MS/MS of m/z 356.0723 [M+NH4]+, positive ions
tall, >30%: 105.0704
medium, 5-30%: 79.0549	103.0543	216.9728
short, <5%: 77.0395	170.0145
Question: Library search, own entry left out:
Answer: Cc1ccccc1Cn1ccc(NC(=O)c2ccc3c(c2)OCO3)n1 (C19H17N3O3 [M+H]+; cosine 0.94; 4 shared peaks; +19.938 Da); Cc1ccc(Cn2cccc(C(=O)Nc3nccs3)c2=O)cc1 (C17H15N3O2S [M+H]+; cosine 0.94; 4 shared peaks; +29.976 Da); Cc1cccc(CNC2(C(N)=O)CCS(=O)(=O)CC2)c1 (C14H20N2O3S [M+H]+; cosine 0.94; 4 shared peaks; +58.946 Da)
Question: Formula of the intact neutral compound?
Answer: C16H15ClO4S
Question: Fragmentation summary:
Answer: 105.0704 C8H9+, 103.0543 C8H7+, 79.0549 C6H7+
Question: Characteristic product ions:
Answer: 77.0395 = phenyl
Question: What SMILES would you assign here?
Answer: O=S(=O)(CCc1ccccc1)c1cc2c(cc1Cl)OCCO2
Question: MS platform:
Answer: Bruker timsTOF Pro 2
Question: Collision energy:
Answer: 40 eV
Question: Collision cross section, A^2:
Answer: 179.0
